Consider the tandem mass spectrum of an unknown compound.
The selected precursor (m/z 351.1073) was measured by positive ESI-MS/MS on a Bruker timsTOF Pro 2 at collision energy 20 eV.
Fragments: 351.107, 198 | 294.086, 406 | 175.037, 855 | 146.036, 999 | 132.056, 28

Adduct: [M+H]+
Formula: C16H13F3N4O2
Smiles: CN(Cc1ccc(OC(F)(F)F)cc1)C(=O)c1cnn2cccnc12
Name: N-methyl-N-{[4-(trifluoromethoxy)phenyl]methyl}pyrazolo[1,5-a]pyrimidine-3-carboxamide
